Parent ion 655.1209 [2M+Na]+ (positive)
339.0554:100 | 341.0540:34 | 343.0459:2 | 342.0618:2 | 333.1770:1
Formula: C13H17ClN2O3S
Instrument: Bruker timsTOF Pro 2
Collision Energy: 20 eV
Ccs: 243.1
